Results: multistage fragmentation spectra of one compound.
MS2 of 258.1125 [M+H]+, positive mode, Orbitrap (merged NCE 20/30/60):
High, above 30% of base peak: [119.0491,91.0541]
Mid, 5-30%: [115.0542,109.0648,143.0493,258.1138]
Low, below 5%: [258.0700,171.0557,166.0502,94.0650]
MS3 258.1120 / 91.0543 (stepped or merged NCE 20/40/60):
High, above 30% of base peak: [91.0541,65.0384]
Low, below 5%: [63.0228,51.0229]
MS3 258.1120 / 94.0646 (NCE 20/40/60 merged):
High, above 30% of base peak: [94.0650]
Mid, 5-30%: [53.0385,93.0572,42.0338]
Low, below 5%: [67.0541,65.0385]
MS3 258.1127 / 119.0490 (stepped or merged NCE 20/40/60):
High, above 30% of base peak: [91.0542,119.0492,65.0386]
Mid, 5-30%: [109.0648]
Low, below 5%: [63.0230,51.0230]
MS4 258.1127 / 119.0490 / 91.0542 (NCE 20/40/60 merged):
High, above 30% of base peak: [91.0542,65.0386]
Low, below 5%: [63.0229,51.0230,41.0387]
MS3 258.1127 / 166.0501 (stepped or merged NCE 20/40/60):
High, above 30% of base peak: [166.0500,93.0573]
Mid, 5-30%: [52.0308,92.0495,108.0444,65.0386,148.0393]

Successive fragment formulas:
C15H16NO3+, minus C8H9NO3 gives C7H7+
C15H16NO3+, minus C9H8O3 gives C6H8N+
C15H16NO3+, minus C7H9NO2 gives C8H7O+, minus CO gives C7H7+
C15H16NO3+, minus C7H8 gives C8H8NO3+
Q: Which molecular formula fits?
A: C15H15NO3
Q: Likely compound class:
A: Organic oxygen compounds > Organooxygen compounds > Carbonyl compounds
Q: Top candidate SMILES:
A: Cc1ccc(C(=O)c2ccc(CC(=O)O)n2C)cc1
Q: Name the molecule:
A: tolmetin
